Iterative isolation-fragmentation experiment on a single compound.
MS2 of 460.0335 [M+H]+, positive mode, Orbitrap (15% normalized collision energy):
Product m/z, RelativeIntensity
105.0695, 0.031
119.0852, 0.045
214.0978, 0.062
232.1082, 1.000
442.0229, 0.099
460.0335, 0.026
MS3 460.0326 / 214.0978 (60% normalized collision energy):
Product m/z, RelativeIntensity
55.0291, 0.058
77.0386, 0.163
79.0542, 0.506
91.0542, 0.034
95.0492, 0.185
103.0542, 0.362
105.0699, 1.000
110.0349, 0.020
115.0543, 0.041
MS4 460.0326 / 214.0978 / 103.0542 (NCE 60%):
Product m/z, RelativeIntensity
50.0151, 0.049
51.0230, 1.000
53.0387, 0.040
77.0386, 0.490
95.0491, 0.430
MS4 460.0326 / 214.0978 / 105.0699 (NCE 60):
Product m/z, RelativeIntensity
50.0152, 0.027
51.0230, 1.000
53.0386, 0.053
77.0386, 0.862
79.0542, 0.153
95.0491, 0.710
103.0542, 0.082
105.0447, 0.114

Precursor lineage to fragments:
C20H19BrN3O3S+, minus C8H7BrO2S gives C12H12N3O+, minus C4H5N3O gives C8H7+
C20H19BrN3O3S+, minus C8H7BrO2S gives C12H12N3O+, minus C4H3N3O gives C8H9+
Question: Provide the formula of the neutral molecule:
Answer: C20H18BrN3O3S
Question: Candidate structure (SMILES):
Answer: O=C(CSc1ccc(Br)cc1)Nc1cn(CCc2ccccc2)nc1C(=O)O
